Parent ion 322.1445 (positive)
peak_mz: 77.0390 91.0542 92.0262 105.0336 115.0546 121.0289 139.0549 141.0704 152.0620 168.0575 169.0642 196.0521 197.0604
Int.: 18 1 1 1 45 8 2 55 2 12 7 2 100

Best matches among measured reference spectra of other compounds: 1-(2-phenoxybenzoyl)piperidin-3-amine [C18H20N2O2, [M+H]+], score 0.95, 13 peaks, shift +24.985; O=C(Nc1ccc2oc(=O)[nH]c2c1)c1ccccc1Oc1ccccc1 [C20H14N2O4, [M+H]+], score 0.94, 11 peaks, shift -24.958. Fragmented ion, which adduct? [M+H]+. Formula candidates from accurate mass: C13H25ClN3O2P (-0.2 ppm), C20H19NO3 (+2.3 ppm), C18H16FN5 (-5.5 ppm), C13H24FN3OS2 (+8.5 ppm); 39 CHNOPSFCl formulas within 10 ppm. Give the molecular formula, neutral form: C20H19NO3. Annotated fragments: 197.0604 C13H9O2+; 168.0575 C12H8O+; 141.0704 C11H9+; 121.0289 C7H5O2+; 77.0390 C6H5+. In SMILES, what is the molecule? C#CC1(O)CCN(C(=O)c2ccccc2Oc2ccccc2)CC1. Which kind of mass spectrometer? Bruker timsTOF Pro 2. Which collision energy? 60 eV. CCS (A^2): 176.4.
